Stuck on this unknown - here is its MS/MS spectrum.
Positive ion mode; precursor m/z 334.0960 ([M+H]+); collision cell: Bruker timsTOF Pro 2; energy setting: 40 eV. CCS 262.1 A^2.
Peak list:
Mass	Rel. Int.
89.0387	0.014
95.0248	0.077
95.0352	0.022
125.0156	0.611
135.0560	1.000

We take [M+H]+, so the intact neutral weighs 334.0960 - 1.0073 = 333.0887 Da.
Accurate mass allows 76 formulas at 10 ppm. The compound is C16H16ClN3O3 (+2.1 ppm, 10 rings plus double bonds).
Product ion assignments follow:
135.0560 C7H7N2O+, loss of C9H10ClNO2
125.0156 C7H6Cl+, loss of C9H11N3O3; chlorobenzyl
95.0248 C4H3N2O+, loss of C12H14ClNO2
Our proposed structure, O=C(O)CN(Cc1ccc(Cl)cc1)C(=O)c1cnn(C2CC2)c1, matches the formula C16H16ClN3O3.
